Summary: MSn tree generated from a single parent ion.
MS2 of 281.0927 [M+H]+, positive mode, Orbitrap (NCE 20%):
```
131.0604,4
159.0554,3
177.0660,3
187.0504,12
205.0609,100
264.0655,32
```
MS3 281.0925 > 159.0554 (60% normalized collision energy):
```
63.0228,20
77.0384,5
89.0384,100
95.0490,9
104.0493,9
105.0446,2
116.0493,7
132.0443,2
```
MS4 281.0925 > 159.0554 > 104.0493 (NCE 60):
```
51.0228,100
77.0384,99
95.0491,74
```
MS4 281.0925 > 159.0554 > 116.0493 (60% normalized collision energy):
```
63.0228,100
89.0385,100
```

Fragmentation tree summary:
C16H13N2O3+ -(C7H6O2)-> C9H7N2O+ -(C2HNO)-> C7H6N+
C16H13N2O3+ -(C7H6O2)-> C9H7N2O+ -(CHNO)-> C8H6N+
FORMULA	C16H12N2O3
SMILES	NC(=O)c1nc(-c2ccccc2)oc1Oc1ccccc1
